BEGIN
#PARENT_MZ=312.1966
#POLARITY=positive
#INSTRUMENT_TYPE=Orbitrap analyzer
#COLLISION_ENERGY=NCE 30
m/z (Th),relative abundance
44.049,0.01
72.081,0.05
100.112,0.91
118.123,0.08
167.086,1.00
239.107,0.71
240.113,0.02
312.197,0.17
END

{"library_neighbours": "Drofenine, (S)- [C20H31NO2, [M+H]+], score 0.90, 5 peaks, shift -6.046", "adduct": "[M+H]+", "neutral_mass": "311.1885", "formula": "C20H25NO2", "fragments": "239.107 C16H15O2+, 167.086 C13H11+, 118.123 C6H16NO+, 100.112 C6H14N+, 72.081 C4H10N+", "class": "Benzenoids > Benzene and substituted derivatives > Diphenylmethanes", "smiles": "O(CCN(CC)CC)C(=O)C(c1ccccc1)c1ccccc1", "name": "adiphenine"}
